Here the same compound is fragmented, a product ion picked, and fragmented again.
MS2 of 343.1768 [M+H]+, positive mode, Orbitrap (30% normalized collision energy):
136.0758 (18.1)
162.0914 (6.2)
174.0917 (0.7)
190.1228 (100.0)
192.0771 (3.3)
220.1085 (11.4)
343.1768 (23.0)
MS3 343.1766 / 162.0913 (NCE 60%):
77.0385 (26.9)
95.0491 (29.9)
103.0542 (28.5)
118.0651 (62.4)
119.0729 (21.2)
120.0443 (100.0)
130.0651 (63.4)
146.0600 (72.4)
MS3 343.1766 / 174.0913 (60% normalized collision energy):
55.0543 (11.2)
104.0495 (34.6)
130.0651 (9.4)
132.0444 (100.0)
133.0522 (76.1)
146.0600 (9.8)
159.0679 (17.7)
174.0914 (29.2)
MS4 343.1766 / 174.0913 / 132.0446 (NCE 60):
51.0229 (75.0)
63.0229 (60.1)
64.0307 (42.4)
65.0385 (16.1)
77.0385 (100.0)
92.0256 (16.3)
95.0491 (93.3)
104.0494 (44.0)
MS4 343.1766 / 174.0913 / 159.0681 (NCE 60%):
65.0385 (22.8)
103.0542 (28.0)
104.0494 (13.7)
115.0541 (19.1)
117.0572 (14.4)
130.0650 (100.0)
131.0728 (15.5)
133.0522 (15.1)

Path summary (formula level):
C18H23N4O3+, minus C8H11N3O2 gives C10H12NO+
C18H23N4O3+, minus C7H11N3O2 gives C11H12NO+, minus C3H6 gives C8H6NO+
C18H23N4O3+, minus C7H11N3O2 gives C11H12NO+, minus CH3 gives C10H9NO+
1. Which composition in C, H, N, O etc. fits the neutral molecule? C18H22N4O3
2. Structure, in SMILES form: COc1ccccc1N1CCC(NC(=O)c2ccc(=O)n(C)n2)CC1
